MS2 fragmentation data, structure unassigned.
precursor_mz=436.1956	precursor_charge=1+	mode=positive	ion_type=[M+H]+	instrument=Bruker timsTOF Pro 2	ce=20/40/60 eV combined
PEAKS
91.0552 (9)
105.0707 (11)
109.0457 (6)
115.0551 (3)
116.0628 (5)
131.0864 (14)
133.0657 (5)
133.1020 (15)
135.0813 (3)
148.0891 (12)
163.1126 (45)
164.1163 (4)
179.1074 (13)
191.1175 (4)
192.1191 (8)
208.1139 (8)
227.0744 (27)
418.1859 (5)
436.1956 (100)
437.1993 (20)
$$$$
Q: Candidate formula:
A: C23H30FNO4S
Q: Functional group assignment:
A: alcohol; methoxy; sulfonamide; benzene ring; pyrrolidine; aryl fluoride
Q: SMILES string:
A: COc1cc(C)c(S(=O)(=O)N2CCC(CO)(Cc3ccc(F)cc3)C2)cc1C(C)C
